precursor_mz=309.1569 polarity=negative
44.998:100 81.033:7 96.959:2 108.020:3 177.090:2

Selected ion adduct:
[M+HCOO]-
Formulas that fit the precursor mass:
C13H20N4O2 (+0.3 ppm), C8H21ClN8 (+3.5 ppm), C10H21FN4O3 (-4.1 ppm); 4 CHNOPSFCl formulas within 5 ppm
So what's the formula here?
C13H20N4O2
Loss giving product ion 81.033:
C11H18NO4
Suggested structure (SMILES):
CN(C)C(=O)Cn1cc(NC(=O)C2CC2(C)C)cn1
Instrument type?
Orbitrap ID-X
CE:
NCE 60%
